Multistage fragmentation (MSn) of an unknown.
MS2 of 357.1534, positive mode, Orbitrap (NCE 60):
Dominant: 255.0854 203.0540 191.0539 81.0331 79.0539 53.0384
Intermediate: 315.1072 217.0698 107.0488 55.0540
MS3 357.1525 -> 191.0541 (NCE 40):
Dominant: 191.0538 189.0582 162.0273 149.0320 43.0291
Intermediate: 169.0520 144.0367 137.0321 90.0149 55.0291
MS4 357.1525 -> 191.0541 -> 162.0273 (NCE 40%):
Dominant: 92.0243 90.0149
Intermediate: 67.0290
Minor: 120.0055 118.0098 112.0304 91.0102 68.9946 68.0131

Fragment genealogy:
C16H20F3N4O2+ -(C10H14O2)-> C6H6F3N4+ -(CH3N)-> C5H3F3N3+
- Precursor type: [M+H]+
- Elemental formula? C16H19F3N4O2
- Propose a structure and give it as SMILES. CC1CCN1c1nc(N2CC3C(CC(=O)O)C3C2)cc(C(F)(F)F)n1
- Identity: Ketohexokinase inhibitor 1
